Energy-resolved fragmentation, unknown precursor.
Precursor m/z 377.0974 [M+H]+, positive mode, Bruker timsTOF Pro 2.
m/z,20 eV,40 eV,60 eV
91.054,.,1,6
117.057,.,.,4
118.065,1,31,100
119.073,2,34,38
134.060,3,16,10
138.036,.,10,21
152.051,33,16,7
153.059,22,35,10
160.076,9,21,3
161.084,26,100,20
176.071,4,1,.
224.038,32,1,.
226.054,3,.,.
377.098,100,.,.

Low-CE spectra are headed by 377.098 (C18H18FN2O4S+); high-CE spectra are headed by 118.065 (C8H8N+).
FRAGMENTS	161.084 C10H11NO+, 152.051 C8H7FNO+, 138.036 C7H5FNO+, 134.060 C8H8NO+, 119.073 C8H9N+, 118.065 C8H8N+
FORMULA	C18H17FN2O4S
SMILES	CC(=O)N1CCc2cc(S(=O)(=O)N3CCOc4cccc(F)c43)ccc21
NAME	1-{5-[(5-fluoro-3,4-dihydro-2H-1,4-benzoxazin-4-yl)sulfonyl]-2,3-dihydro-1H-indol-1-yl}ethan-1-one
